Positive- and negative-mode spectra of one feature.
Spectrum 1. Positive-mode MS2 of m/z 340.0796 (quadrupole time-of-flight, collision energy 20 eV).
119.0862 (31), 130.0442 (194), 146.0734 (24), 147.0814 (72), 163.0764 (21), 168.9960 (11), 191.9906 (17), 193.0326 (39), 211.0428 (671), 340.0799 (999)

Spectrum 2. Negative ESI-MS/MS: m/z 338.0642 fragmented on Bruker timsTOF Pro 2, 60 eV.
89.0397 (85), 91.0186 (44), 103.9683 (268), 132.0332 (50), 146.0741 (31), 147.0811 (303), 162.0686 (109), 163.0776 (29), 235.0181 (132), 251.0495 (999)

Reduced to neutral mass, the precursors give 339.0723 from 340.0796 as [M+H]+; 339.0715 from 338.0642 as [M-H]-.
Formula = C14H17N3O3S2
Fragments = from the [M-H]- precursor, 147.0811 C10H11O-, 91.0186 C6H3O-, 89.0397 C7H5-
Name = N-(5-ethyl-1,3,4-thiadiazol-2-yl)-2,2-dimethyl-2,3-dihydro-1-benzofuran-7-sulfonamide
Smiles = CCc1nnc(NS(=O)(=O)c2cccc3c2OC(C)(C)C3)s1
